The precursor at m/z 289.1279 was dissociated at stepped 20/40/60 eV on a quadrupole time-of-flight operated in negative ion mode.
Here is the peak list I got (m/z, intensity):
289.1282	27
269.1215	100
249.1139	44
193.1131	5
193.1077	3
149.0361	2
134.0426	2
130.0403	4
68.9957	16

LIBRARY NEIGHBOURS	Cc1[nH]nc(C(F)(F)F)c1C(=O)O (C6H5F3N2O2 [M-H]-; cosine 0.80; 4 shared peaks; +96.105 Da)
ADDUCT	[M-H]-
FORMULA	C12H17F3N4O
NEUTRAL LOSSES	FH (hydrogen fluoride) to 269.1215
SMILES	CC(C)C(=O)NCc1nnc2n1CC(C(F)(F)F)CC2
